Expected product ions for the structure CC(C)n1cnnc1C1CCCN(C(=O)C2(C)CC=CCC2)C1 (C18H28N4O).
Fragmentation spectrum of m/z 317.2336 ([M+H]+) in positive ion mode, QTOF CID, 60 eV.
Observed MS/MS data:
High [above 30% of base peak]	95.086 [C7H11+]	124.088 [C6H10N3+]
Mid [5-30%]	67.055 [C5H7+]	82.041 [C3H4N3+]	93.071 [C7H9+]	96.056 [C4H6N3+]	151.099 [C7H11N4+]	153.114 [C7H13N4+]
Low [below 5%]	77.040 [C6H5+]	83.049 [C5H7O+]	91.055 [C7H7+]	122.072 [C6H8N3+]	136.088 [C7H10N3+]
